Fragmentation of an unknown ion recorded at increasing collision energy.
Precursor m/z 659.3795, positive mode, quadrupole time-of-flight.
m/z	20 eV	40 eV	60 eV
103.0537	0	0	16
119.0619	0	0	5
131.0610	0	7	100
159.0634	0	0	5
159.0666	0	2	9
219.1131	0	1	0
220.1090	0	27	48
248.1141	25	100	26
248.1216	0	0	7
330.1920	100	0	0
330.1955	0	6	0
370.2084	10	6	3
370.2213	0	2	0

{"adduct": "[2M+H]+", "fragments": "330.1920 C17H24N5O2+, 248.1141 C11H14N5O2+", "formula": "C17H23N5O2", "smiles": "CC(OC1CCCCC1)C(=O)NCc1ccc(-c2nnn[nH]2)cc1"}
